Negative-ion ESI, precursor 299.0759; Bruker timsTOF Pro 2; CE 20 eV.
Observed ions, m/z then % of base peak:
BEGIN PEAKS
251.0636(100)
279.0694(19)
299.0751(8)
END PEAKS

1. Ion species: [M-H]-
2. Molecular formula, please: C15H10F2N4O
3. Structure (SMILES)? O=C(Nc1ccc(F)cc1F)c1cccc(-n2ccnn2)c1
